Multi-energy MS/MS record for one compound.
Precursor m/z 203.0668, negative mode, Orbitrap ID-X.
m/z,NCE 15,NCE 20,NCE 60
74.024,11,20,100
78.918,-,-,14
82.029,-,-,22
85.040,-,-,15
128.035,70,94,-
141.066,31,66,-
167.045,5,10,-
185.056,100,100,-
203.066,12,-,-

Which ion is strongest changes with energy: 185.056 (C7H9N2O4-) at the low end, 74.024 (C2H4NO2-) at the high end.
Identify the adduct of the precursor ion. [M-H]-. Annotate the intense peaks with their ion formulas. 185.056 C7H9N2O4-, 167.045 C7H7N2O3-, 141.066 C6H9N2O2-, 128.035 C5H6NO3-, 82.029 C4H4NO-, 74.024 C2H4NO2-. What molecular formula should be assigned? C7H12N2O5. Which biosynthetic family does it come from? Amino acids and Peptides / Small peptides / Dipeptides. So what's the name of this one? gamma-Glu-Gly. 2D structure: NC(CCC(=O)NCC(=O)O)C(=O)O.
